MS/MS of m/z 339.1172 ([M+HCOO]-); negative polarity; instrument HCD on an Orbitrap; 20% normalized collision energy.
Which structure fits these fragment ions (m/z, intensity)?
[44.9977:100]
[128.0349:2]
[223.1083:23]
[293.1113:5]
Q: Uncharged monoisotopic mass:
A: 294.1191
Q: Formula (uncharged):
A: C12H17F3N2O3
Q: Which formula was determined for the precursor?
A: C13H18F3N2O5-
Q: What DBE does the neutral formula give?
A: 4
Q: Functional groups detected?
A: amide; lactam; morpholine; trifluoromethyl
Q: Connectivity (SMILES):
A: CC1(C)CN(C(=O)C2CCC(=O)N2)CC(C(F)(F)F)O1
